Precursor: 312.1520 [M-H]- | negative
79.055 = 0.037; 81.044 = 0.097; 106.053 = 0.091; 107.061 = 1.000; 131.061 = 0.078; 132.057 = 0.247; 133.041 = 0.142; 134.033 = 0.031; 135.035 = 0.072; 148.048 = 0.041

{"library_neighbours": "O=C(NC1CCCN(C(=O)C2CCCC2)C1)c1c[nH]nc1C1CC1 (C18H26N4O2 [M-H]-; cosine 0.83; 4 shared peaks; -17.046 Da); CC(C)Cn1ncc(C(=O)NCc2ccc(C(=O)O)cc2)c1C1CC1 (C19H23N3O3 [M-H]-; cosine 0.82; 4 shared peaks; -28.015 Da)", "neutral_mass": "313.1590", "candidate_formulas": "C18H20FN3O (+0.8 ppm), C10H24FN5O3S (+2.8 ppm), C21H19N3 (+4.4 ppm), C18H23N3S (-6.4 ppm); 28 CHNOPSFCl formulas within 10 ppm", "formula": "C18H20FN3O", "fragments": "132.057 C7H6N3-; 107.061 C6H7N2-; 106.053 C6H6N2-; 81.044 C4H5N2-; 79.055 C6H7-", "smiles": "C1CC1(CNC(=O)c1c[nH]nc1C1CC1)Cc1ccc(F)cc1", "instrument": "Bruker timsTOF Pro 2", "collision_energy": "60 eV", "ccs": "200.9"}
